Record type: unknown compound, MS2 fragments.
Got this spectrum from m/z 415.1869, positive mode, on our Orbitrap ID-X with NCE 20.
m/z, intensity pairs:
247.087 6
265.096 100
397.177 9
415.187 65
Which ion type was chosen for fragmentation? [M+H]+. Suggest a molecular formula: C23H22N6O2. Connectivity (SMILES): CN(C)C(=O)Cn1ccc(NC(=O)c2cc(-c3ccccc3)n(-c3ccccc3)n2)n1.
